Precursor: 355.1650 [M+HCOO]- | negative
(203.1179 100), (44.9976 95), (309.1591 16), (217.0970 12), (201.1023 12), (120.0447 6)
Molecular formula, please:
C19H22N2O2
Which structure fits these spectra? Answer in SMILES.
O=C(NC(c1ccccc1)C(O)c1ccccc1)C1CCCN1
Instrument:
Orbitrap ID-X
Collision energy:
NCE 20
